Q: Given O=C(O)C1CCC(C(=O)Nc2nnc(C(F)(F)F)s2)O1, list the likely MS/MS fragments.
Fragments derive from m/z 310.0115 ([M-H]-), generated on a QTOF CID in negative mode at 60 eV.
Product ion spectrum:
72.9856 21
97.0033 15
109.0013 51
112.9675 100
121.0399 13
126.9699 7
139.0518 21
167.9846 45
